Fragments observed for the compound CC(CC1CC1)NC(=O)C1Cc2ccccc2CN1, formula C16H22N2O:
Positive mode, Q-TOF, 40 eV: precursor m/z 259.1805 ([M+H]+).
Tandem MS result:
TALL (above 30% of base peak): 130.0655,132.0810
MEDIUM (5-30%): 105.0703,115.0546,117.0578
